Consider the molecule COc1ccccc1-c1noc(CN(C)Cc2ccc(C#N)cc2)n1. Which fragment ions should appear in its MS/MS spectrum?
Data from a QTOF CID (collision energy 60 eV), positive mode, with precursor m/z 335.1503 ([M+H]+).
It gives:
{89.039, 23} {116.050, 100} {172.062, 2}
